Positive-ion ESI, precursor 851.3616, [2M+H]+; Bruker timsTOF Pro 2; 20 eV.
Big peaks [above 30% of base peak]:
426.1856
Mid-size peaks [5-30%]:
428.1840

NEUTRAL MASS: 425.1773
FORMULA: C23H27N3O3S
